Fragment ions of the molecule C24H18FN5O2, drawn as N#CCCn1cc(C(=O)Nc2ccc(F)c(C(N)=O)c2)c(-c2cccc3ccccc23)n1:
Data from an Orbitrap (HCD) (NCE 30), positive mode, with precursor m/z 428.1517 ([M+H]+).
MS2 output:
54.0338 8 C3H4N+
113.0458 4
182.1046 6
221.0712 83 C14H9N2O+
274.0977 100 C17H12N3O+
293.1400 5
294.1429 10
411.1245 9 C24H16FN4O2+
